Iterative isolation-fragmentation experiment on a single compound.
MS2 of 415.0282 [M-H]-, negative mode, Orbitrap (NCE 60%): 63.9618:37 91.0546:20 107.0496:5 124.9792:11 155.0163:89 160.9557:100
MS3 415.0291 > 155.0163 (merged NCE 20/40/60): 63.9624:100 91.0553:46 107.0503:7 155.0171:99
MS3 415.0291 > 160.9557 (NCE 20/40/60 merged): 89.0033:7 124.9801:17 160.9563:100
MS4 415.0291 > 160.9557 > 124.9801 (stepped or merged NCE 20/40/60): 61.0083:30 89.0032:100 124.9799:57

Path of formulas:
C17H17Cl2N2O4S- -(C10H10Cl2N2O2)-> C7H7O2S-
C17H17Cl2N2O4S- -(C11H14N2O3S)-> C6H3Cl2O- -(ClH)-> C6H2ClO-
1. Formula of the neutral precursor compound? C17H18Cl2N2O4S
2. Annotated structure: Cc1ccc(S(=O)(=O)NNC(=O)CCCOc2ccc(Cl)cc2Cl)cc1
